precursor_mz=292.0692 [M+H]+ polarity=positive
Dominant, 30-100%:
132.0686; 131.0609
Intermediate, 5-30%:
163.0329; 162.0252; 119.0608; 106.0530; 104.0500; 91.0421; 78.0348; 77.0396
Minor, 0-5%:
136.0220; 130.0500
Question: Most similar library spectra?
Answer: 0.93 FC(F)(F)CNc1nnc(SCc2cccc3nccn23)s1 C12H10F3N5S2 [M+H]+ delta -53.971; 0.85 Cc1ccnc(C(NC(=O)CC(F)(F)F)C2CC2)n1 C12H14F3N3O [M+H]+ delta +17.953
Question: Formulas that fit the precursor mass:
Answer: C12H13N5S2 (+2.4 ppm), C11H18ClN3S2 (-3.9 ppm), C8H19ClNO6P (-6.6 ppm); 51 CHNOPSFCl formulas within 10 ppm
Question: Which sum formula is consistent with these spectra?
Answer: C12H13N5S2
Question: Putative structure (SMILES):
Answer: CN(C)c1nnc(SCc2cccc3nccn23)s1
Question: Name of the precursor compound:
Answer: 5-[({imidazo[1,2-a]pyridin-5-yl}methyl)sulfanyl]-N,N-dimethyl-1,3,4-thiadiazol-2-amine
Question: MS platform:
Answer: Bruker timsTOF Pro 2
Question: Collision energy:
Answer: 60 eV
Question: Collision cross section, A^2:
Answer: 163.9
